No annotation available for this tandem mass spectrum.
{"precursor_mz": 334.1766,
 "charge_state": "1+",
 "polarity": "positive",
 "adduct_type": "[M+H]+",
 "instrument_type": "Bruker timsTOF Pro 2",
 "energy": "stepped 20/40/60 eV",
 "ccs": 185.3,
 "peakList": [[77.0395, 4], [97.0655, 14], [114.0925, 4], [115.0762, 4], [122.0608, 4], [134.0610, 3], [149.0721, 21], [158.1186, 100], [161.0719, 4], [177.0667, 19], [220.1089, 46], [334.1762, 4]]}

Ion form [M+H]+; neutral M computed as 334.1766 - 1.0073 = 333.1693.
Mass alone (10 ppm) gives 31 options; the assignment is C17H23N3O4, error +1.4 ppm, RDBE 8.
My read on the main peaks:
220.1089 C11H14N3O2+, loss of C6H10O2
177.0667 C9H9N2O2+, loss of C8H15NO2
158.1186 C8H16NO2+, loss of C9H8N2O2
149.0721 C8H9N2O+, loss of C9H15NO3
115.0762 C6H11O2+, loss of C11H13N3O2
114.0925 C6H12NO+, loss of C11H12N2O3
97.0655 C6H9O+, loss of C11H15N3O3
Product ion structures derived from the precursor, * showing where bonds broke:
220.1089 *N(C)Cc1nc(-c2ccc(OC)cc2)no1
177.0667 *c1nc(-c2ccc(OC)cc2)no1
158.1186 *CN(C)C1(CO)CCOCC1
115.0762 *C1(CO)CCOCC1
So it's COc1ccc(-c2noc(CN(C)C3(CO)CCOCC3)n2)cc1, which fits C17H23N3O4.
